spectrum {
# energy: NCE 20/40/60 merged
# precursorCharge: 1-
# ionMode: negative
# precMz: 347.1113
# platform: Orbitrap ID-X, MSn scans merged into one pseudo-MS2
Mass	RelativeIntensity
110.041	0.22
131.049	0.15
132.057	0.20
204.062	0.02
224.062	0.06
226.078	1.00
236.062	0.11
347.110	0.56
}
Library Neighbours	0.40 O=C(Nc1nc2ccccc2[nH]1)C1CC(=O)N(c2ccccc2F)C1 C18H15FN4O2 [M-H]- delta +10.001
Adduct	[M-H]-
Neutral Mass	348.1187
Candidate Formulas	C20H14F2N4 (-0.2 ppm), C12H24ClF2N2O3P (+1.3 ppm), C15H20N6S2 (-1.5 ppm), C15H12N10O (-2.8 ppm), C11H23ClF2N4O2S (-3.6 ppm); 47 CHNOPSFCl formulas within 5 ppm
Formula	C20H14F2N4
Smiles	Fc1ccc(Nc2nc3ccccc3nc2Nc2ccc(F)cc2)cc1
